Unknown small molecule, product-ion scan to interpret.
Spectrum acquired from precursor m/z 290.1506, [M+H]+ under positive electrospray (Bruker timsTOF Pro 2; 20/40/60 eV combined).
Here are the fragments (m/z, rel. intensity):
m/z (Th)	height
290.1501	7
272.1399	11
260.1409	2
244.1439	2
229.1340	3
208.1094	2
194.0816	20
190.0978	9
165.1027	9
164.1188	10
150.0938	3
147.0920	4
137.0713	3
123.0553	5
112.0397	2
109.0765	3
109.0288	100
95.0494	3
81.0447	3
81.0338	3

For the [M+H]+ case the neutral comes to 290.1506 - 1.0073 = 289.1433 Da.
10 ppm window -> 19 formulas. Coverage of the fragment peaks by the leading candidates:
C15H19N3O3 +2.4 ppm, 99%
C10H20ClN7O +5.3 ppm, 87%
C9H20N7O2P +5.9 ppm, 98%
Parsimony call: C15H19N3O3 (+2.4 ppm, RDBE 8) beats C9H20N7O2P, which covers the fragments equally but needs more heteroatom kinds.
Explaining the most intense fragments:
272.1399 C15H18N3O2+, loss of water (H2O)
194.0816 C10H12NO3+, loss of C5H8N2
190.0978 C10H12N3O+, loss of C5H8O2
165.1027 C9H13N2O+, loss of C6H7NO2
164.1188 C9H14N3+, loss of C6H6O3
147.0920 C9H11N2+, loss of C6H9NO3
123.0553 C6H7N2O+, loss of C9H13NO2
109.0765 C6H9N2+, loss of C9H11NO3
109.0288 C6H5O2+, loss of C9H15N3O
Compound: CCn1cc(C2OCCC2NC(=O)c2occc2C)cn1; Formula: C15H19N3O3
